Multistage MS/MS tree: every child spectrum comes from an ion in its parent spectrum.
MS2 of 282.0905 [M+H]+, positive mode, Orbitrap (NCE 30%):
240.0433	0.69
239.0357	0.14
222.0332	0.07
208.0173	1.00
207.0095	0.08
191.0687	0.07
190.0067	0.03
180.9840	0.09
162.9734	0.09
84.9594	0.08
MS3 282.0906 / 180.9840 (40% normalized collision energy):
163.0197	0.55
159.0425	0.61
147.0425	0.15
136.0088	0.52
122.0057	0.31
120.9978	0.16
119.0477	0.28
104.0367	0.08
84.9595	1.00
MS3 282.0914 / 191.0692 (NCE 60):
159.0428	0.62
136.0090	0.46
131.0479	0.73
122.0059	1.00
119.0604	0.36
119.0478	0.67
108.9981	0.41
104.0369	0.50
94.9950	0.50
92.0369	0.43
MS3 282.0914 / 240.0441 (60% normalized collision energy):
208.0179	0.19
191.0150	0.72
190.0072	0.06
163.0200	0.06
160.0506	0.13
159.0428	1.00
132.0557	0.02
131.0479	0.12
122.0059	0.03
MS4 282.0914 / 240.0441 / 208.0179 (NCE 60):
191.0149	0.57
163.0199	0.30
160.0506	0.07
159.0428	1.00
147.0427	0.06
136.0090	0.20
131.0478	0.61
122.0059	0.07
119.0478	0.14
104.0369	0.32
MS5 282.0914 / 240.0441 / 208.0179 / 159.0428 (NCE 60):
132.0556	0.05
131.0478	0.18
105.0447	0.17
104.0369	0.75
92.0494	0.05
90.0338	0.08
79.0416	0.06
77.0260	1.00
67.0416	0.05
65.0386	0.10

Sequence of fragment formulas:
C12H16N3O3S+, minus C3H6 gives C9H10N3O3S+, minus CH4O gives C8H6N3O2S+, minus HOS gives C8H5N3O+
{"formula": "C12H15N3O3S", "class": "Benzimidazoles", "name": "Ricobendazole", "smiles": "CCC[S+]([O-])c1ccc2nc(NC(=O)OC)[nH]c2c1", "reported_from": "Penicillium solitum"}
